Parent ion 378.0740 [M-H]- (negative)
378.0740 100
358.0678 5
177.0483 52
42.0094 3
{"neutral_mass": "379.0824", "formula": "C17H18FN3O2S2", "precursor_ion": "C17H17FN3O2S2-", "fragments": "358.0678 C17H16N3O2S2-", "smiles": "Cc1nn(CCNS(=O)(=O)c2ccccc2F)c(C)c1-c1cccs1", "instrument": "Orbitrap ID-X", "collision_energy": "20% (normalized)"}
